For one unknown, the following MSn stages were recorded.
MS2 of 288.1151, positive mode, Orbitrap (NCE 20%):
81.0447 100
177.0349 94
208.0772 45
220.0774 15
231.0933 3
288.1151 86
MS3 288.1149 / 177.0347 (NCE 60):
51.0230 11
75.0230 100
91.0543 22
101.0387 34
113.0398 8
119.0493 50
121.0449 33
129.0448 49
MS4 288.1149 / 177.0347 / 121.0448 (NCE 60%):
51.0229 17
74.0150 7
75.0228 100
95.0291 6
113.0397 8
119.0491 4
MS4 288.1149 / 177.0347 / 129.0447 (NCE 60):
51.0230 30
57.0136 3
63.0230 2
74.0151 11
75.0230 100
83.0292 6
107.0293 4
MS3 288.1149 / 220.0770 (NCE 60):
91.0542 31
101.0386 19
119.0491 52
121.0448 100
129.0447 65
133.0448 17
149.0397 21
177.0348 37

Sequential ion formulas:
C15H15FN3O2+, minus C5H9N3 gives C10H6FO2+, minus C2O2 gives C8H6F+
C15H15FN3O2+, minus C3H4N2 gives C12H11FNO2+
{"adduct": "[M+H]+", "formula": "C15H14FN3O2", "smiles": "Cc1c(C(=O)N(C)Cc2cn[nH]c2)oc2ccc(F)cc12", "name": "5-fluoro-N,3-dimethyl-N-[(1H-pyrazol-4-yl)methyl]-1-benzofuran-2-carboxamide"}
